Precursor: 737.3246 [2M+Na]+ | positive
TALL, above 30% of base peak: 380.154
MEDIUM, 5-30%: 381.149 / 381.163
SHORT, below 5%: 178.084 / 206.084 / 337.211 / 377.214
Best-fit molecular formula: C17H22F3N3O2. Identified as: 6-(morpholin-4-yl)-N-[2-(trifluoromethyl)cyclohexyl]pyridine-3-carboxamide. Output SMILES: O=C(NC1CCCCC1C(F)(F)F)c1ccc(N2CCOCC2)nc1. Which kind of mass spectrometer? Bruker timsTOF Pro 2. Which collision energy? 40 eV. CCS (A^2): 275.6.
